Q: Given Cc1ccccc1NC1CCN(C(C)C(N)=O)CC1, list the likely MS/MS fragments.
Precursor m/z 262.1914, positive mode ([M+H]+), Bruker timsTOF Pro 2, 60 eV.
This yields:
- 68.0494 | 22 <C4H6N+>,
- 69.0711 | 13 <C5H9+>,
- 82.0655 | 25 <C5H8N+>,
- 84.0807 | 20 <C5H10N+>,
- 91.0533 | 9 <C7H7+>,
- 98.0969 | 100 <C6H12N+>,
- 110.0966 | 57 <C7H12N+>,
- 145.0900 | 14 <C10H11N+>
